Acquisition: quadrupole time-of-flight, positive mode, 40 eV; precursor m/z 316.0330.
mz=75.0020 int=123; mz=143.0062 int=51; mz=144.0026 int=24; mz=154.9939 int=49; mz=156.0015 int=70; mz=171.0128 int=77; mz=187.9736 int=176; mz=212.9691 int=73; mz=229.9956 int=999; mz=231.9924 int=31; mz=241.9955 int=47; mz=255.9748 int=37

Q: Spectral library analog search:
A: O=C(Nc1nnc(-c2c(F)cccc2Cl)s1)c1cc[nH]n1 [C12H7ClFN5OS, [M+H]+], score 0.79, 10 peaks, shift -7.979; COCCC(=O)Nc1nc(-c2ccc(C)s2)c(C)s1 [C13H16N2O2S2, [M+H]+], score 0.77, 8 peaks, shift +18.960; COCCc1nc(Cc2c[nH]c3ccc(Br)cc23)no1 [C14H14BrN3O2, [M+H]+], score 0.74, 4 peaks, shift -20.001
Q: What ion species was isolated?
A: [M+H]+
Q: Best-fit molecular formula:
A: C12H11ClFN3O2S
Q: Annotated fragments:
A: 255.9748 C9H4ClFN3OS+, 241.9955 C9H6ClFN3S+, 229.9956 C8H6ClFN3S+, 212.9691 C8H3ClFN2S+
Q: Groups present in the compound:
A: amide, methoxy, benzene ring, aryl fluoride, aryl chloride
Q: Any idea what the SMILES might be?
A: COCCC(=O)Nc1nnc(-c2c(F)cccc2Cl)s1
